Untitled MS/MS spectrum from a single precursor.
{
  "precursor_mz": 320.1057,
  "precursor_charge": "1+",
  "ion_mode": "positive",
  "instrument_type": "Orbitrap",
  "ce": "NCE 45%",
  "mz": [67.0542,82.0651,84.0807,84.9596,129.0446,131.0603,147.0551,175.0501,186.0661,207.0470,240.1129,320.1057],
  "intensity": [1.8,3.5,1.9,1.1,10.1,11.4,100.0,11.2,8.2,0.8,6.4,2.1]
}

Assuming [M+H]+, subtracting the adduct gives 320.1057 - 1.0073 = 319.0984 Da for the neutral.
The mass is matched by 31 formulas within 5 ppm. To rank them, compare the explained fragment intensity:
C15H17N3O3S -2.0 ppm, 99%
C15H14FN3O4 +5.0 ppm, 99%
C9H18N7O2PS +1.2 ppm, 95%
C7H19ClFN7O2S -2.9 ppm, 93%
Fragment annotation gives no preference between C15H17N3O3S and C15H14FN3O4; C15H17N3O3S is the formula (-2.0 ppm, RDBE 9).
Breaking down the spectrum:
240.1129 C14H14N3O+, loss of CH4O2S
186.0661 C10H8N3O+, loss of C5H10O2S
131.0603 C8H7N2+, loss of C7H11NO3S
129.0446 C8H5N2+, loss of C7H13NO3S
82.0651 C5H8N+, loss of C10H10N2O3S
Portions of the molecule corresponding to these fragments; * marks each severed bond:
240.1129 *C1CCN(C(=O)c2cnc3ccccc3n2)CC1
131.0603 *c1cnc2ccccc2n1
129.0446 *c1cnc2ccccc2n1
82.0651 *C1CCN(*)CC1
Taken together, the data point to 2-(4-methanesulfonylpiperidine-1-carbonyl)quinoxaline (C15H17N3O3S; CS(=O)(=O)C1CCN(C(=O)c2cnc3ccccc3n2)CC1).
